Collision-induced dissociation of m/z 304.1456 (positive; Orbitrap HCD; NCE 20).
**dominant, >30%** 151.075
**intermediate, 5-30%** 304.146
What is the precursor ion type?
[M+H]+
Parent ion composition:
C16H19FN3O2+
Fragment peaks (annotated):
151.075 C9H11O2+
m/z 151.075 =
C9H11O2+
Loss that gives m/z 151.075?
C7H8FN3
So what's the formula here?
C16H18FN3O2
Q: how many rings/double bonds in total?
9
Inferred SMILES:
COc1ccc(CNc2ncnc(C3CC3)c2F)c(OC)c1
